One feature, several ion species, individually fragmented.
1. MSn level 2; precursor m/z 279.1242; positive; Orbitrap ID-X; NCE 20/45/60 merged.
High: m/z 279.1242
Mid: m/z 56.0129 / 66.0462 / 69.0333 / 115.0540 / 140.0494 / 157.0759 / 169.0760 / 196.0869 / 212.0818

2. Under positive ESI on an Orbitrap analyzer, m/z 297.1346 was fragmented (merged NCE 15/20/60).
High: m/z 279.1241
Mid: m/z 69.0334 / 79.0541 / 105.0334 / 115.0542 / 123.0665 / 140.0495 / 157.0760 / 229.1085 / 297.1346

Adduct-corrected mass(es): 296.1275 from 279.1242 as [M+H-H2O]+, 296.1273 from 297.1346 as [M+H]+.
Formula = C16H16N4O2
Fragments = from the [M+H-H2O]+ precursor, 169.0760 C11H9N2+; 157.0759 C10H9N2+; 140.0494 C10H6N+
Smiles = OC(c1ccccc1)c1cnn(Cc2noc(C3CC3)n2)c1
